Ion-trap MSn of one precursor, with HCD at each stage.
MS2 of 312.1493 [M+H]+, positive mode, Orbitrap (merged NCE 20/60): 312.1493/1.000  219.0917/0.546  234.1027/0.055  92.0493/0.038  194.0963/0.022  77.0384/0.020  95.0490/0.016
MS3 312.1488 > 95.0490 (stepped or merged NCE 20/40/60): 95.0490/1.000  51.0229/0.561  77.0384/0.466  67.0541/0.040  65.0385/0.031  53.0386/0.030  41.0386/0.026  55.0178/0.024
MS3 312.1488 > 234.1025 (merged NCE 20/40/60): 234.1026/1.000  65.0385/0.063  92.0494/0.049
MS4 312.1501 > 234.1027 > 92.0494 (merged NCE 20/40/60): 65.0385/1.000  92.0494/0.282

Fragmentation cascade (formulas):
C21H18N3+ -(C6H6)-> C15H12N3+ -(C9H6N2)-> C6H6N+
Neutral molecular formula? C21H17N3. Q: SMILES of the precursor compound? Cc1ccc2nc(-c3ccccc3)nc(-c3ccc(N)cc3)c2c1.
